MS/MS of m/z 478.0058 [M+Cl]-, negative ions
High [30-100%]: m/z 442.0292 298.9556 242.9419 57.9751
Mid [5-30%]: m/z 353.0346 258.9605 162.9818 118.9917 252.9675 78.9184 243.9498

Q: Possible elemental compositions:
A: C20H15Cl2N5OS (-2.3 ppm), C16H18N3O6PS2 (-2.4 ppm), C17H16Cl2FN5O2S (-4.9 ppm); 163 CHNOPSFCl formulas within 5 ppm
Q: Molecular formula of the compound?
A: C20H15Cl2N5OS
Q: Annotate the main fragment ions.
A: 442.0292 C20H14Cl2N5OS-; 57.9751 CNS-
Q: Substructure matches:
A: amide, thioether, benzene ring, aryl chloride
Q: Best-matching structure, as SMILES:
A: Nn1c(SCC(=O)Nc2ccc3ccccc3c2)nnc1-c1ccc(Cl)c(Cl)c1
Q: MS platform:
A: Orbitrap ID-X
Q: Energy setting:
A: NCE 15/20/60 merged
